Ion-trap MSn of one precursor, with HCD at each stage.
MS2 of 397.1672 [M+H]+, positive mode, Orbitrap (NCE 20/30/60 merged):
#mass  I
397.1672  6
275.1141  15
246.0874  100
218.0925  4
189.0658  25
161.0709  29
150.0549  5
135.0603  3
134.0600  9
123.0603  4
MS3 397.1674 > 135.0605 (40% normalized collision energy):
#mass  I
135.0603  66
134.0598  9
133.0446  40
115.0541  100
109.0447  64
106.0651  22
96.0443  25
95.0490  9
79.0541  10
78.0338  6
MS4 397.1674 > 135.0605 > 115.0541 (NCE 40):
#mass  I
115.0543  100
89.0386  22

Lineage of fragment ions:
C21H22FN4O3+ -(C12H14N4O3)-> C9H8F+ -(FH)-> C9H7+
{"formula": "C21H21FN4O3", "smiles": "O=c1n(C)c(=O)c2c(CC)c(C(=O)N3CCC3c3cccc(F)c3)cnc2n1C"}
